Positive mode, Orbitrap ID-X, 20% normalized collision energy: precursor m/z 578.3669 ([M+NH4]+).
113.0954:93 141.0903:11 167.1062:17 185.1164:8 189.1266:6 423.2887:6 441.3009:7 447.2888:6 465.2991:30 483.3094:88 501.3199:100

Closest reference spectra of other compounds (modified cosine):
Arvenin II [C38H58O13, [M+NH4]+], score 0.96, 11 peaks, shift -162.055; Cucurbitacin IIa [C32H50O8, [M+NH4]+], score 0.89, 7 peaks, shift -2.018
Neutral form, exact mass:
560.3349
Formula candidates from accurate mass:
C26H53ClO10 (+0.6 ppm), C28H44N6O6 (+1.5 ppm), C32H47F2N2O2P (-2.2 ppm), C31H55Cl2O2P (+2.5 ppm), C32H48O8 (-3.3 ppm); 107 CHNOPSFCl formulas within 5 ppm
Which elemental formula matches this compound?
C32H48O8
So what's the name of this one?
Dihydrocucurbitacin b
Can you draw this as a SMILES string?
C1(=O)C(O)CC2C(=CCC3C2(C)C(=O)CC2(C)C(C(C)(O)C(=O)CCC(C)(C)OC(C)=O)C(O)CC32C)C1(C)C
Organisms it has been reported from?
Bryonia alba, Wilbrandia ebracteata, Bryonia dioica, Begonia nantoensis and others
